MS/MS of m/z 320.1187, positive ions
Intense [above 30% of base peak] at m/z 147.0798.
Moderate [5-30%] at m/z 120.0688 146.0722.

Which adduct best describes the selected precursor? [M+H]+. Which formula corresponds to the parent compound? C14H17N5O2S. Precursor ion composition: C14H18N5O2S+. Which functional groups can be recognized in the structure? aniline nitrogen; sulfonamide; benzene ring; imidazole; pyrazole. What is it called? N-(2-methyl-1H-1,3-benzodiazol-5-yl)-1-(propan-2-yl)-1H-pyrazole-4-sulfonamide. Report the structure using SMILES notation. c1cc(NS(=O)(=O)c2cnn(C(C)C)c2)cc2nc(C)[nH]c12. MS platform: Bruker timsTOF Pro 2. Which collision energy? 40 eV. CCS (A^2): 183.4.
